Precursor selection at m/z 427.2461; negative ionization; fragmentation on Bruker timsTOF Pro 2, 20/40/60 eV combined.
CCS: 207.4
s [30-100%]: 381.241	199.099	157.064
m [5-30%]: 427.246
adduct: [M+HCOO]-
neutral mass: 382.2481
formula: C21H30N6O
precursor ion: C22H31N6O3-
fragments: 381.241 C21H29N6O-; 199.099 C11H11N4-
groups: tertiary amine; urea; benzene ring; piperidine
smiles: CC(C)N1CCCC(CNC(=O)N2CCn3c(nnc3-c3ccccc3)C2)C1
name: 3-phenyl-N-{[1-(propan-2-yl)piperidin-3-yl]methyl}-5H,6H,7H,8H-[1,2,4]triazolo[4,3-a]pyrazine-7-carboxamide
